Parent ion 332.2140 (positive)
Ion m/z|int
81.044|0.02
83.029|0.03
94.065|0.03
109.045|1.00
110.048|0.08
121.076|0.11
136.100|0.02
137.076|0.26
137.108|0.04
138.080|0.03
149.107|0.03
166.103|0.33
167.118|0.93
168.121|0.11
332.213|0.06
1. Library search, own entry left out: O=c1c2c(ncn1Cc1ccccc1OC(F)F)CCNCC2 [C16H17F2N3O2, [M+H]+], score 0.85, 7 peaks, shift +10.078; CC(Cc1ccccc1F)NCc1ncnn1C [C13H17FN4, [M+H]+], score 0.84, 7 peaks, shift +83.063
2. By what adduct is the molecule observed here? [M+H]+
3. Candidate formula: C19H26FN3O
4. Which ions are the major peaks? 167.118 C9H15N2O+; 166.103 C10H13FN+; 137.076 C9H10F+; 121.076 C7H9N2+; 109.045 C7H6F+
5. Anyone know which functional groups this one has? secondary amine, benzene ring, pyrazole, aryl fluoride
6. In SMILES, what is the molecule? CCn1nccc1C1OCCC1CNC(C)Cc1ccc(F)cc1
7. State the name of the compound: {[(2R,3S)-2-(1-ethyl-1H-pyrazol-5-yl)oxolan-3-yl]methyl}[1-(4-fluorophenyl)propan-2-yl]amine
8. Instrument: Bruker timsTOF Pro 2
9. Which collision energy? stepped 20/40/60 eV
10. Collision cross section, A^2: 175.3
